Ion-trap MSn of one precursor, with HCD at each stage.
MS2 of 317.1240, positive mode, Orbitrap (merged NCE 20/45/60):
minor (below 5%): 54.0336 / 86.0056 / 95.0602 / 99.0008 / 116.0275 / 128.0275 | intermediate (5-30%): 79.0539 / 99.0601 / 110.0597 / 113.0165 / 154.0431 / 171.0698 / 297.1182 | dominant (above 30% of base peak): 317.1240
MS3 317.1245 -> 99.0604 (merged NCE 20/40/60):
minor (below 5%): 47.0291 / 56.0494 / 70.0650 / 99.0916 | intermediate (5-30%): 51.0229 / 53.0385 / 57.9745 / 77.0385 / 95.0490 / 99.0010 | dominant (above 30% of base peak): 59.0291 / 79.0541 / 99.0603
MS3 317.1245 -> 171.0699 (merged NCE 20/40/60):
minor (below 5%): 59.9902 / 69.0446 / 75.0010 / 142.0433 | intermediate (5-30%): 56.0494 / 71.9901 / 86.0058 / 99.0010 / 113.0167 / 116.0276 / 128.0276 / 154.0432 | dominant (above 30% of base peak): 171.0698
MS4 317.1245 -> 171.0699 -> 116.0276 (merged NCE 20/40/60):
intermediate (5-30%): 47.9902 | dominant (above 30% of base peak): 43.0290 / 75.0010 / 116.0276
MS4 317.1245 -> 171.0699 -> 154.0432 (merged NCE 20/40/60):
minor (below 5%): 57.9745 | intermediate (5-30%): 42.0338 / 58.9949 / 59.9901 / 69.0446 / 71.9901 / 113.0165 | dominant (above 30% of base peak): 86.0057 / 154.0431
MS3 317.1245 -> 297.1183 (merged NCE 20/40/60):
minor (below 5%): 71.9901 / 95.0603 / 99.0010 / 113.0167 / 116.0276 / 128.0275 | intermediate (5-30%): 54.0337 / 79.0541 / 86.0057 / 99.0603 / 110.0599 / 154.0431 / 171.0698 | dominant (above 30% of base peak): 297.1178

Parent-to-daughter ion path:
C13H19F2N4OS+ -(C7H11FN4OS)-> C6H8F+
C13H19F2N4OS+ -(C7H8F2O)-> C6H11N4S+ -(C3H5N)-> C3H6N3S+
C13H19F2N4OS+ -(C7H8F2O)-> C6H11N4S+ -(H3N)-> C6H8N3S+
C13H19F2N4OS+ -(FH)-> C13H18FN4OS+
Adduct: [M+H]+
Formula: C13H18F2N4OS
Smiles: Cc1nnc(N2CC(NC(=O)C3CCC(F)(F)CC3)C2)s1
